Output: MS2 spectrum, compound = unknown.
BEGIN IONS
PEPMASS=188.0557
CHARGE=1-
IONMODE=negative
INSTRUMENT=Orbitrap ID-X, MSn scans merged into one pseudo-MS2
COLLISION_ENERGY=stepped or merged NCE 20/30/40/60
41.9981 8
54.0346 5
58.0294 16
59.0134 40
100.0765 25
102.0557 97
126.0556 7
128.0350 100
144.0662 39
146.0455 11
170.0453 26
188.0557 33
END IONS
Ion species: [M-H]-. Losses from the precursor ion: H2O (water) to 170.0453, C2H2O (ketene) to 146.0455, CO2 (carbon dioxide) to 144.0662, C2H4O2 (acetic acid) to 128.0350. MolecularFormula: C7H11NO5. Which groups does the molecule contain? carboxylic acid; amide. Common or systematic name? N-Acetyl-L-glutamic acid. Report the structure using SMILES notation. CC(=O)NC(CCC(=O)O)C(=O)O.
